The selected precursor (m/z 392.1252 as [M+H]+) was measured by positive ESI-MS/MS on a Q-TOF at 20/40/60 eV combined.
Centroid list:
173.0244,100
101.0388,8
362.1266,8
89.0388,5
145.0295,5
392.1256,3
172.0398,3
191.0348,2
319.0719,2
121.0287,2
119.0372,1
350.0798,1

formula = C21H17N3O5
smiles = CC(C)Oc1ccc(-c2nonc2NC(=O)c2cc3ccccc3oc2=O)cc1
name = 2-oxo-N-{4-[4-(propan-2-yloxy)phenyl]-1,2,5-oxadiazol-3-yl}-2H-chromene-3-carboxamide
